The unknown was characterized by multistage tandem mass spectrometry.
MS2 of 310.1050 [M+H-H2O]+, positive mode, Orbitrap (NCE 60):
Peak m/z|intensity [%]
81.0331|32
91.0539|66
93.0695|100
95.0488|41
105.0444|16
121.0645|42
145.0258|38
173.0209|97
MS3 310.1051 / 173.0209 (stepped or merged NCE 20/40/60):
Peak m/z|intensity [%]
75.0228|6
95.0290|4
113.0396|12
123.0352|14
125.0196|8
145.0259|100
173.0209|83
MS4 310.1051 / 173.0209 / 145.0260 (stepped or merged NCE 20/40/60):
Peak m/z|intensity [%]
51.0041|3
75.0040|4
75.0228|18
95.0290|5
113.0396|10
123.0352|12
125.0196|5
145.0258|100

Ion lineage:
C16H15F3NO2+, minus C8H11NO gives C8H4F3O+, minus CO gives C7H4F3+
formula	C16H16F3NO3
smiles	CC(O)(CNC(=O)c1ccccc1C(F)(F)F)Cc1ccco1
